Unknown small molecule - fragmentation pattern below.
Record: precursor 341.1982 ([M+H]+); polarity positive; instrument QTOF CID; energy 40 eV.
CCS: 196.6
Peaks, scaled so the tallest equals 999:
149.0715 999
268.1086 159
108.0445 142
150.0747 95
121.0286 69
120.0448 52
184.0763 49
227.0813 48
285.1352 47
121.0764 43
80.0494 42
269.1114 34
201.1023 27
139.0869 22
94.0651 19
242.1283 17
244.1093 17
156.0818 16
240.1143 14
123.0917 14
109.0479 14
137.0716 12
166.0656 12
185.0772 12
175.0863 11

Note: [M+H]+ assumed; M = 341.1982 - 1.0073 = 340.1909 Da.
Within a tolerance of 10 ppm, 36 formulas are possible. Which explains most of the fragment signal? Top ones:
C16H25FN4O3 -0.4 ppm, 79%
C17H29N2O3P -1.9 ppm, 73%
C19H24N4O2 +2.9 ppm, 92%
C14H25ClN8 +5.4 ppm, 77%
C12H21FN10O +7.5 ppm, 75%
Fragment-based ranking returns C19H24N4O2; error = +2.9 ppm, RDBE = 10.
Going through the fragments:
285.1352 C15H17N4O2+, loss of butene (C4H8)
268.1086 C15H14N3O2+, loss of C4H11N
149.0715 C8H9N2O+, loss of C11H16N2O
121.0764 C7H9N2+, loss of C12H16N2O2
120.0448 C7H6NO+, loss of C12H19N3O
80.0494 C5H6N+, loss of C14H19N3O2
For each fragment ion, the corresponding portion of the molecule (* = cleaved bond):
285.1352 *NC(=O)c1ccc(NC(=O)c2cnc(C)nc2CC)cc1
268.1086 *C(=O)c1ccc(NC(=O)c2cnc(C)nc2CC)cc1
149.0715 *C(=O)c1cnc(C)nc1CC
121.0764 *c1cnc(C)nc1CC
In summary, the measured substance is CCc1nc(C)ncc1C(=O)Nc1ccc(C(=O)NC(C)(C)C)cc1, of composition C19H24N4O2.
